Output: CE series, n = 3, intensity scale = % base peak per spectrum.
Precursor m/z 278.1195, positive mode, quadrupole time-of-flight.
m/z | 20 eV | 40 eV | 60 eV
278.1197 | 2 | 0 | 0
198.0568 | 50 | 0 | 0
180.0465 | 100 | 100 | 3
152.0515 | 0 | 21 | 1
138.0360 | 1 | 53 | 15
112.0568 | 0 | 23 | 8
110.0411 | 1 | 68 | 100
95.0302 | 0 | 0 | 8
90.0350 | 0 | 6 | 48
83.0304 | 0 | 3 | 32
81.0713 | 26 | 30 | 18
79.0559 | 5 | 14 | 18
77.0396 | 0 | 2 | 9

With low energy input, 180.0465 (C9H7FNO2+) is the prominent product ion; with high energy input, 110.0411 (C6H5FN+) is.
Adduct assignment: [M+H-H2O]+. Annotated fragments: 198.0568 C9H9FNO3+; 180.0465 C9H7FNO2+; 152.0515 C8H7FNO+; 138.0360 C7H5FNO+; 112.0568 C6H7FN+; 110.0411 C6H5FN+; 81.0713 C6H9+. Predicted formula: C15H18FNO4. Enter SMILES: CC(=O)Nc1cc(C(=O)OCC2(O)CCCC2)ccc1F. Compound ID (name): (1-hydroxycyclopentyl)methyl 3-acetamido-4-fluorobenzoate.
